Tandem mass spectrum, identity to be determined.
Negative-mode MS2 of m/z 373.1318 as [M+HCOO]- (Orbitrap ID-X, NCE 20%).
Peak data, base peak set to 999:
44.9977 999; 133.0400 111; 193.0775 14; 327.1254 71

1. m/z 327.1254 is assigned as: C17H16FN4O2-
2. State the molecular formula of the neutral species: C17H17FN4O2
3. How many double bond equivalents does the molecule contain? 11
4. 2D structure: O=C(NCCn1cc(-c2ccco2)cn1)NCc1ccc(F)cc1
